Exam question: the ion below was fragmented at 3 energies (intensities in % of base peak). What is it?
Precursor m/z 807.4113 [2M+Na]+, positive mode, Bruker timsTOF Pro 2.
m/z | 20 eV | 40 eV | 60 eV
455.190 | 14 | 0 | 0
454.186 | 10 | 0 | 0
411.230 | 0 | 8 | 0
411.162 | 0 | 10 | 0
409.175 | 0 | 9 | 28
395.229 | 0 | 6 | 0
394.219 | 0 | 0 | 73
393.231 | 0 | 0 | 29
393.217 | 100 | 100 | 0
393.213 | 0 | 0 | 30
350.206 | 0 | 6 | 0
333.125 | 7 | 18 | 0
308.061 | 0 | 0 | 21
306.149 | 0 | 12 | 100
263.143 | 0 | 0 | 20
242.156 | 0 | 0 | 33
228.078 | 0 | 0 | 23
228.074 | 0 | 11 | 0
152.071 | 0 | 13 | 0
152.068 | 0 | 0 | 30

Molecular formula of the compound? C24H28N2O3. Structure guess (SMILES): Cc1c(NC(=O)CC2CCCc3ccccc32)cccc1C(=O)N1CCOCC1.
